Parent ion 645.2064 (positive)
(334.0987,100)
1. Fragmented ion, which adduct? [2M+Na]+
2. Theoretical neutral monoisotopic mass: 311.1081
3. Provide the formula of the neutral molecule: C14H15F2N3O3
4. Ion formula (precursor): C28H30F4N6NaO6+
5. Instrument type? Bruker timsTOF Pro 2
6. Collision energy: stepped 20/40/60 eV
7. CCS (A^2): 233.3
